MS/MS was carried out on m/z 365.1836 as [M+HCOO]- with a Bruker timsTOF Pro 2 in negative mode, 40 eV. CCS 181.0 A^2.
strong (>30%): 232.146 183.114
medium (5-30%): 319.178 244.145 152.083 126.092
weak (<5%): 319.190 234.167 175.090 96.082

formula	C16H24N4O3
smiles	CNC(=O)C12CCOCC1CN(C(=O)CCc1ccn(C)n1)C2
